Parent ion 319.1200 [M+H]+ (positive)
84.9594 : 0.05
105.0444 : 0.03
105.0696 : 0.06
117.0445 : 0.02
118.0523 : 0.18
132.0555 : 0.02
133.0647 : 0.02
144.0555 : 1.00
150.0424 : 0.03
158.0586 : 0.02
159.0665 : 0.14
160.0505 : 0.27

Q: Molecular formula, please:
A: C18H14N4O2
Q: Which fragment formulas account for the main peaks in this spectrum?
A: 159.0665 C8H7N4+; 118.0523 C7H6N2+; 105.0696 C8H9+
Q: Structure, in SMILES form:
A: c1ccc2c(c1)OCCC2c1nc(-c2ccc3nc[nH]c3c2)no1
Q: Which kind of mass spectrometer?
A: Orbitrap ID-X
Q: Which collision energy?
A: 60% (normalized)
